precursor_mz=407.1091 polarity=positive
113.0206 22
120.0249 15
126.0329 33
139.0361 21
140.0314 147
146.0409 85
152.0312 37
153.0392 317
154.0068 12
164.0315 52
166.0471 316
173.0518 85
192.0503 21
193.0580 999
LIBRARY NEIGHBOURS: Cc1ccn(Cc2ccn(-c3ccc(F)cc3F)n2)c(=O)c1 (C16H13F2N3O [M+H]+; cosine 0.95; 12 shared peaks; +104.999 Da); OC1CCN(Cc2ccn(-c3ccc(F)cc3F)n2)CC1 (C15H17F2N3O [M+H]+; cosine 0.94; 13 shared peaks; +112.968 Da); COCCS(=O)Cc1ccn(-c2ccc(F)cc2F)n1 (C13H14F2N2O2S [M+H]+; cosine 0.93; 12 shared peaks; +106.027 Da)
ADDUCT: [M+H]+
FORMULA: C19H17ClF2N4O2
FRAGMENTS: 193.0580 C10H7F2N2+; 164.0315 C9H4F2N+
GROUPS: amide, alcohol, aniline nitrogen, benzene ring, pyrazole, aryl fluoride, aryl chloride
SMILES: O=C(NCCO)c1ccc(NCc2ccn(-c3ccc(F)cc3F)n2)cc1Cl
INSTRUMENT: Bruker timsTOF Pro 2
COLLISION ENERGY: 60 eV
CCS: 201.6
